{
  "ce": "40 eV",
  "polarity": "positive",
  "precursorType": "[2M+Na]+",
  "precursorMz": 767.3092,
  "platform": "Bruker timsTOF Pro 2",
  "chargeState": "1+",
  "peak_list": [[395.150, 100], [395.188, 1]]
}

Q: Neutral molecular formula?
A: C19H21FN4O3
Q: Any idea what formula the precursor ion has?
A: C38H42F2N8NaO6+
Q: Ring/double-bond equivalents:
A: 11
